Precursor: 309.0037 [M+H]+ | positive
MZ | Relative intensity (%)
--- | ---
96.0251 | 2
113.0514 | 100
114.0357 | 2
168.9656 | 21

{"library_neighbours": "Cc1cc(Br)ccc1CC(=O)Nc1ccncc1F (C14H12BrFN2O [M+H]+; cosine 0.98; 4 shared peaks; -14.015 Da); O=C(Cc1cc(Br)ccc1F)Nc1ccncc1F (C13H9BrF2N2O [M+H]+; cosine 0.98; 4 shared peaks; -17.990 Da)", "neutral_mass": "307.9961", "formula": "C13H10BrFN2O", "smiles": "O=C(Cc1ccccc1Br)Nc1ccncc1F", "name": "2-(2-bromophenyl)-N-(3-fluoropyridin-4-yl)acetamide", "instrument": "Bruker timsTOF Pro 2", "collision_energy": "40 eV", "ccs": "158.8"}
